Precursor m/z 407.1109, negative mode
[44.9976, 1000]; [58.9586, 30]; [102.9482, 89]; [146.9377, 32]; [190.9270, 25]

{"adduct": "[M+HCOO]-", "formula": "C16H16F2N6S", "smiles": "CSc1nc(C(F)F)cc(N2CCN(c3ccc(C#N)nc3)CC2)n1", "name": "5-{4-[6-(difluoromethyl)-2-(methylsulfanyl)pyrimidin-4-yl]piperazin-1-yl}pyridine-2-carbonitrile", "instrument": "Orbitrap ID-X, MSn scans merged into one pseudo-MS2", "collision_energy": "merged NCE 15/20/40/60"}
